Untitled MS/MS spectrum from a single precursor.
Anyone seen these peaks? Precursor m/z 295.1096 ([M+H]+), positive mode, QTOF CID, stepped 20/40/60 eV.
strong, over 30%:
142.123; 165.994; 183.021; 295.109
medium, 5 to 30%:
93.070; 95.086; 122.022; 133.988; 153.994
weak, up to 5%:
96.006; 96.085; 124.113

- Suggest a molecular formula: C12H17F3N2OS
- Structure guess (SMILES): OCC1CCCCC1NCc1nc(C(F)(F)F)cs1
- Which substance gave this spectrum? [2-({[4-(trifluoromethyl)-1,3-thiazol-2-yl]methyl}amino)cyclohexyl]methanol
